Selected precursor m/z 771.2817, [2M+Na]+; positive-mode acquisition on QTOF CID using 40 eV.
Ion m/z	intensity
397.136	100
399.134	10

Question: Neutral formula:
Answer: C20H23FN2O2S
Question: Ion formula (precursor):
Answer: C40H46F2N4NaO4S2+
